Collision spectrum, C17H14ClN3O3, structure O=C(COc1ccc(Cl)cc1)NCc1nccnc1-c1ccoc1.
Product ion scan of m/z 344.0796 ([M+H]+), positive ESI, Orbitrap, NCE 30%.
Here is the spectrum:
30-100%: 159.0552 | 5-30%: 344.0796 216.0769 188.0819 131.0603 | 0-5%: 160.0629 141.0102
